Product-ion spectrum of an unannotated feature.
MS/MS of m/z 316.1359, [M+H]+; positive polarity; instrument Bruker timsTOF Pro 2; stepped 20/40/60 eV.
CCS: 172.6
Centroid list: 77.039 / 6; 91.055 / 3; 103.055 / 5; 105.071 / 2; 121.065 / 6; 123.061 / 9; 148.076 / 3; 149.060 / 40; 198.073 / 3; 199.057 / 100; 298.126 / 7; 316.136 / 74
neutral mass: 315.1282
precursor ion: C15H20F2NO4+
formula: C15H19F2NO4
rdbe: 6
smiles: Cc1cc(C(=O)NC2(CO)CCOC2)cc(C)c1OC(F)F
